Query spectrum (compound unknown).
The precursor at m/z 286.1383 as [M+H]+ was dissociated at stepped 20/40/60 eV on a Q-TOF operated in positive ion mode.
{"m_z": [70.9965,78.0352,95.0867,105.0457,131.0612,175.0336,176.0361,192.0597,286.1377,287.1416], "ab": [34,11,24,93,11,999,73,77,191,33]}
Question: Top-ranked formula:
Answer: C16H19N3S
Question: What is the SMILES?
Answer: c1ccc(-c2nc(CNC3CC4(CCC4)C3)cs2)nc1
